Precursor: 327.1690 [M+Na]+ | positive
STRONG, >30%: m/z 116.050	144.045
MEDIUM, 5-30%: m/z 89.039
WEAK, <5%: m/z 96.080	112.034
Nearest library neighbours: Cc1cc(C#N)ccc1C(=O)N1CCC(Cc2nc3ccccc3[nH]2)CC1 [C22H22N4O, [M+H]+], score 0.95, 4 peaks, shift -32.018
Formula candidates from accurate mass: C14H25FN2O4 (-0.2 ppm), C17H24N2O3 (+3.6 ppm), C15H21FN6 (-4.6 ppm), C12H25ClN6O (+6.4 ppm), C11H25N6O2P (+7.0 ppm); 17 CHNOPSFCl formulas within 10 ppm
So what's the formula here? C17H24N2O3
Main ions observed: 144.045 C9H6NO+, 116.050 C8H6N+, 89.039 C7H5+
Which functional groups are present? amide, lactam, methoxy, benzene ring
SMILES: N1(C(=O)C(C)c2ccccc2)CCCN(CCOC)C(=O)C1
Instrument: Bruker timsTOF Pro 2
Collision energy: 40 eV
Collision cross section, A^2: 167.9
